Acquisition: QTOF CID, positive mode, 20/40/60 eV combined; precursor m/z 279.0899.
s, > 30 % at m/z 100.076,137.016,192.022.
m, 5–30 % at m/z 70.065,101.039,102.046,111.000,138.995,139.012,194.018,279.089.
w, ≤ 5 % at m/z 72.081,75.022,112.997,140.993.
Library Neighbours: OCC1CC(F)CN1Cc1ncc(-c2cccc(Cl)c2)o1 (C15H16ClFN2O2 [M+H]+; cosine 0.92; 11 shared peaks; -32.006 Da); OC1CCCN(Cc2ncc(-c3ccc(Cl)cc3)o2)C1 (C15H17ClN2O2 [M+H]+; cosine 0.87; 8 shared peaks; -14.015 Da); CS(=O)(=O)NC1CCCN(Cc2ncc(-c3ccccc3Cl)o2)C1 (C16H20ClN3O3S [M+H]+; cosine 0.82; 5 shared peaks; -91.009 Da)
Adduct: [M+H]+
Neutral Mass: 278.0822
Candidate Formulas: C14H15ClN2O2 (+1.5 ppm), C12H14N4O2S (-4.0 ppm), C7H17F3N4S2 (-7.4 ppm); 39 CHNOPSFCl formulas within 10 ppm
Formula: C14H15ClN2O2
Diagnostic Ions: 100.076 = methylene-morpholinium
Smiles: Clc1cccc(-c2cnc(CN3CCOCC3)o2)c1
